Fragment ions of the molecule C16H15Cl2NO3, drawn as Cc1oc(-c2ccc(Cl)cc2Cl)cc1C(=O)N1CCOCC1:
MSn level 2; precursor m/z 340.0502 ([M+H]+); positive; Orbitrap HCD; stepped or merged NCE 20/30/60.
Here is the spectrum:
Mz = 43.0177 | int = 3 / Mz = 70.0284 | int = 9 / Mz = 114.0545 | int = 7 / Mz = 162.0229 | int = 10 / Mz = 182.9760 | int = 32 / Mz = 196.9917 | int = 17 / Mz = 224.9868 | int = 26 / Mz = 233.0947 | int = 3 / Mz = 252.9814 | int = 100 / Mz = 340.0482 | int = 38.
